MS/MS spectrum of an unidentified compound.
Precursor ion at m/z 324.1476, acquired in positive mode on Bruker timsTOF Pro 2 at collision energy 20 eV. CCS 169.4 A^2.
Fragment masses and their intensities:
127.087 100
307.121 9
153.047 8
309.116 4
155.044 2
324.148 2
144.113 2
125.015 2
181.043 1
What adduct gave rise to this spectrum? [M+H]+
So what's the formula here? C16H22ClN3O2
Molecular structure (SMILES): CC(Cc1ccccc1Cl)C(=O)NC1CCN(C(N)=O)CC1
